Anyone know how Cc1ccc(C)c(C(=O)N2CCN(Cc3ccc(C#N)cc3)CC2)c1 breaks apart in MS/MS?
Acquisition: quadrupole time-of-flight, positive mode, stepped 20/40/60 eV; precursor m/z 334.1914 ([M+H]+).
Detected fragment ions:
77.040   6% (C6H5+), 79.056   7% (C6H7+), 103.055   6% (C8H7+), 105.071   44% (C8H9+), 133.066   100% (C9H9O+), 334.193   4% (C21H24N3O+)
CCS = 193.1
